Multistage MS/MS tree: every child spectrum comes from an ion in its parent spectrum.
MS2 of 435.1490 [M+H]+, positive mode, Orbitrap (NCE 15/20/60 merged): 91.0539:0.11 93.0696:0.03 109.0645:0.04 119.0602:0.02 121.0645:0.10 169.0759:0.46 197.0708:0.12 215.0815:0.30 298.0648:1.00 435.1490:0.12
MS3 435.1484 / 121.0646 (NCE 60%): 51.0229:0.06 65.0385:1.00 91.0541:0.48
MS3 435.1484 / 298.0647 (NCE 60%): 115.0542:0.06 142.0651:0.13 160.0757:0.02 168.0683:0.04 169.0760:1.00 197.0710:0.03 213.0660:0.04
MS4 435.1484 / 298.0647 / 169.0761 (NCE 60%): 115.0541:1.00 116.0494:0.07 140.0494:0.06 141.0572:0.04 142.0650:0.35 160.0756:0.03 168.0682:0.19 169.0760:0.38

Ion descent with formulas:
C23H23N4O3S+, minus C15H14N4O2S gives C8H9O+
C23H23N4O3S+, minus C8H11NO gives C15H12N3O2S+
1. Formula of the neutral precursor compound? C23H22N4O3S
2. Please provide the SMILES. COc1ccccc1CNC(=O)CSc1nc2c(-c3ccccc3)c[nH]c2c(=O)n1C
